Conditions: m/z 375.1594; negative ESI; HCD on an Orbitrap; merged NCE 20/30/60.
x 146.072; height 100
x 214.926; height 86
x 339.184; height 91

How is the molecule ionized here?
[M+Cl]-
State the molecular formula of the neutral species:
C19H24N4O2
Main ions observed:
339.184 C19H23N4O2-, 146.072 C8H8N3-
Propose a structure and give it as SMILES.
Cc1cc(NC(=O)NC2C3CCOC3C23CCCC3)cn2ccnc12
